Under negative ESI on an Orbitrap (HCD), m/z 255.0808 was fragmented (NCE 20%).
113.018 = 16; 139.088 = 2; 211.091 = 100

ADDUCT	[M-H]-
FORMULA	C11H16N2O3S
FRAGMENTS	211.091 C10H15N2OS-; 113.018 C4H5N2S-
SMILES	CC(C)(C)CC(=O)Nc1nc(CC(=O)O)cs1
